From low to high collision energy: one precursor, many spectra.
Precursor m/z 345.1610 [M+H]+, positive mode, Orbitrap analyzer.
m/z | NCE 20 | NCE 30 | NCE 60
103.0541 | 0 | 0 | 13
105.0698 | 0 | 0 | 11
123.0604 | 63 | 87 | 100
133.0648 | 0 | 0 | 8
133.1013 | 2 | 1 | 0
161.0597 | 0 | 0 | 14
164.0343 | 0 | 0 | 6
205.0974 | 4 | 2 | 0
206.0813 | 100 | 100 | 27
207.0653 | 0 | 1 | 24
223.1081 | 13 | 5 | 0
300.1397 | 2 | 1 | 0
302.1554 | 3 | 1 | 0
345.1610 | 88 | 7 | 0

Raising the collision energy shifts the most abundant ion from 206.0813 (C11H12NO3+) to 123.0604 (C8H8F+).
Neutral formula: C19H21FN2O3. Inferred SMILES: Cc1ccc(CNC(=O)c2coc3c2C(=O)NCC(C)(C)C3)cc1F.
